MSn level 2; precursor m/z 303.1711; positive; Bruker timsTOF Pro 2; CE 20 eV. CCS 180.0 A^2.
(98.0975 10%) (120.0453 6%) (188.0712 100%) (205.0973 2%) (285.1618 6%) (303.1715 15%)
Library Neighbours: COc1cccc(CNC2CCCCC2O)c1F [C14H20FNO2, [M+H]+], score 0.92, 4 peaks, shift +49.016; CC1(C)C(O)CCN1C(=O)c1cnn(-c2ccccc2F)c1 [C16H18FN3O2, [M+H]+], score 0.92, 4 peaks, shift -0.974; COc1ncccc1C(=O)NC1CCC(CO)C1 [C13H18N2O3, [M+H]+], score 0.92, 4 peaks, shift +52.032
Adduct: [M+H]+
Candidate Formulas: C17H22N2O3 (+2.6 ppm), C10H19FN8O2 (+7.7 ppm), C14H26N2O3S (-8.6 ppm); 21 CHNOPSFCl formulas within 10 ppm
Formula: C17H22N2O3
Fragments: 285.1618 C17H21N2O2+; 188.0712 C11H10NO2+; 120.0453 C7H6NO+; 98.0975 C6H12N+
Smiles: O=C(NC1CCCCC1O)c1ccc(NC(=O)C2CC2)cc1
